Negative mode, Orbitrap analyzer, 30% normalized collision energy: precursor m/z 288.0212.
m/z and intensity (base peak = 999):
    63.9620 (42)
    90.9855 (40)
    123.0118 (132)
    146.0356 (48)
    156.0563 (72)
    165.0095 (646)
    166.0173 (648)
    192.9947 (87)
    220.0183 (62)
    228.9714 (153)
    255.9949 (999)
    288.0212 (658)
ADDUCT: [M-H]-
FORMULA: C10H12ClN3O3S
SMILES: N(c1ccc2[nH]ncc2c1Cl)S(=O)(=O)CCOC
